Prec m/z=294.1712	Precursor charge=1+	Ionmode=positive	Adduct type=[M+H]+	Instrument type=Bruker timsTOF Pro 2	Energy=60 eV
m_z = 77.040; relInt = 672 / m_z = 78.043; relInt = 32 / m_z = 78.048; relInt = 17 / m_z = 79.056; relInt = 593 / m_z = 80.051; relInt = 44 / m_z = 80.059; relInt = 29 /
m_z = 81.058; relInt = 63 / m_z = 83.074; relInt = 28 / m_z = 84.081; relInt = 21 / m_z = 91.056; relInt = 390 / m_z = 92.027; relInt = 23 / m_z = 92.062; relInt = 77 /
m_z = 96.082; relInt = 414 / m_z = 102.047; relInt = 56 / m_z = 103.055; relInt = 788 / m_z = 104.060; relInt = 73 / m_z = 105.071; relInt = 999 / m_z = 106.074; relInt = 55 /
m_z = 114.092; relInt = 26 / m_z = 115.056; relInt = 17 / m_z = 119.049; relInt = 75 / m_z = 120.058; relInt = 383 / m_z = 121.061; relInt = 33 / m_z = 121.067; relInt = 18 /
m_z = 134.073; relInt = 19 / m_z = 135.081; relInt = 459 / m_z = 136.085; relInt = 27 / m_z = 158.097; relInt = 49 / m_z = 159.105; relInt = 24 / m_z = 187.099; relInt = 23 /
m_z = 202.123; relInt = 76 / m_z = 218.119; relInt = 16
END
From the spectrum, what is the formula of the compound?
C16H23NO4
Substructure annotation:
amide, alcohol, methoxy, benzene ring, pyrrolidine
What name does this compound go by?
1-[2,2-bis(hydroxymethyl)pyrrolidin-1-yl]-2-(3-methoxyphenyl)propan-1-one
Deduced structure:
COc1cccc(C(C)C(=O)N2CCCC2(CO)CO)c1
